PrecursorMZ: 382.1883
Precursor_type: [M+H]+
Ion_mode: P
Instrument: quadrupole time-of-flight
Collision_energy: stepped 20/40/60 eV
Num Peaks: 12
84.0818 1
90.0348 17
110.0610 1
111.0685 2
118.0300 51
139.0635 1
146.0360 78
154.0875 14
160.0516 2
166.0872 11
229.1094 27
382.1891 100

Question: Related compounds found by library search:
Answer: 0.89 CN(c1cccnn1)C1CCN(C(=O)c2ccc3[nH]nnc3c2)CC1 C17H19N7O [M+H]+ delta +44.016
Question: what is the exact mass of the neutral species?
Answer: 381.1801
Question: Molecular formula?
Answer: C20H23N5O3
Question: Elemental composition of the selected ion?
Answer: C20H24N5O3+
Question: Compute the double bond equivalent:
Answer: 12
Question: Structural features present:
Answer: amide; methoxy; aniline nitrogen; benzene ring; piperidine
Question: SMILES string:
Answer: COc1cc(NC2CCN(C(=O)c3ccc4[nH]nnc4c3)CC2)cc(OC)c1
